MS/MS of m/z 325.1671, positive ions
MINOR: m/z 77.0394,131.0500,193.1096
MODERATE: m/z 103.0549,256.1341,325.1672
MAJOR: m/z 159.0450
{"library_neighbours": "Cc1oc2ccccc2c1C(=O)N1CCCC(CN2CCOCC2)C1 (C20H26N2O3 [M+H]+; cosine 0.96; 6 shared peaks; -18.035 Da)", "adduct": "[M+H]+", "neutral_mass": "324.1586", "candidate_formulas": "C18H20N4O2 (+3.7 ppm), C14H25FO7 (+4.3 ppm), C13H26FN2O4P (-4.9 ppm), C15H26F2O3S (+8.5 ppm); 32 CHNOPSFCl formulas within 10 ppm", "formula": "C18H20N4O2", "fragments": "256.1341 C16H18NO2+; 193.1096 C9H13N4O+; 159.0450 C10H7O2+; 131.0500 C9H7O+; 103.0549 C8H7+; 77.0394 C6H5+", "groups": "amide; benzene ring; piperidine; furan", "smiles": "Cc1oc2ccccc2c1C(=O)N1CCCC(Cn2cncn2)C1", "name": "1-(2-methyl-1-benzofuran-3-carbonyl)-3-[(1H-1,2,4-triazol-1-yl)methyl]piperidine", "instrument": "Bruker timsTOF Pro 2", "collision_energy": "stepped 20/40/60 eV"}
